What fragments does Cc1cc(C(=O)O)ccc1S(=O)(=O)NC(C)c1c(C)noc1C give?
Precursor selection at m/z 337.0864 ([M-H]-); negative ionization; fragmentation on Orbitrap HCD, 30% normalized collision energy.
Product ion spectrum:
106.0659:0.08, 150.0557:0.10, 170.0277:1.00, 214.0176:0.64
